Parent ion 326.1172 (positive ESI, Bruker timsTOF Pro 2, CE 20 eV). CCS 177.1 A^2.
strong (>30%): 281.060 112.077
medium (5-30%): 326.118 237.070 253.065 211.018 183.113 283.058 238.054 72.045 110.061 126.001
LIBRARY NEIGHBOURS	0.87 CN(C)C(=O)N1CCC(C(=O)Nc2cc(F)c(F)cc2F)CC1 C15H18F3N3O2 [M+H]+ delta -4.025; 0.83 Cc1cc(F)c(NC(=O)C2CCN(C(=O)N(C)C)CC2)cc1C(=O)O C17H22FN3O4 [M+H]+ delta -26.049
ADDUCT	[M+H]+
CANDIDATE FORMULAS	C14H19N3O4S (+0.9 ppm), C15H20FN3S2 (+5.1 ppm), C10H19N3O9 (-6.8 ppm), C17H21ClFNS (+9.8 ppm); 56 CHNOPSFCl formulas within 10 ppm
FORMULA	C14H19N3O4S
NEUTRAL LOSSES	C2H7N (dimethylamine or ethylamine) to 281.060
SMILES	CN(C)C(=O)N1CCC(C(=O)Nc2cc(C(=O)O)cs2)CC1
